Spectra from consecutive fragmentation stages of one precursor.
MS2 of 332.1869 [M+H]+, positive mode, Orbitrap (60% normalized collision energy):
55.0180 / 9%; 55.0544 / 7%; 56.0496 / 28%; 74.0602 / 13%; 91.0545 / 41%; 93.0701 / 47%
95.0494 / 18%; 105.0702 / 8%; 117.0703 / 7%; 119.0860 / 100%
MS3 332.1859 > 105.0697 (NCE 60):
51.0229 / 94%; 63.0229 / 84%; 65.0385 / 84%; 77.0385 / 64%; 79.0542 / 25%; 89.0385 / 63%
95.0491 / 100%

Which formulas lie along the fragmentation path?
C19H26NO4+ -(C11H17NO4)-> C8H9+
{"formula": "C19H25NO4", "smiles": "CCc1ccccc1CC(=O)NC1CCOC2(C1)CC(C(=O)O)C2"}
